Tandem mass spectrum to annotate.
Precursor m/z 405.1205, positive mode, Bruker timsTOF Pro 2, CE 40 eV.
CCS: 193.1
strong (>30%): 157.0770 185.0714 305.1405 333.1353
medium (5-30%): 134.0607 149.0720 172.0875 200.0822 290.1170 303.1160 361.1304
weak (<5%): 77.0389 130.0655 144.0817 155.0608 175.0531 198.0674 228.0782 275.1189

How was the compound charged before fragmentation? [M+H]+. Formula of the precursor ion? C21H17N4O5+. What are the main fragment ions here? 361.1304 C20H17N4O3+, 333.1353 C19H17N4O2+, 305.1405 C18H17N4O+, 144.0817 C10H10N+, 134.0607 C8H8NO+. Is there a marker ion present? 77.0389 = phenyl. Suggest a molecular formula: C21H16N4O5. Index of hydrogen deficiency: 16. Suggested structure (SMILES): c1(=O)nc2n(nc1-c1ccc(OC)cc1)C1(C(=O)O)CCC(=O)N1c1ccccc1-2.
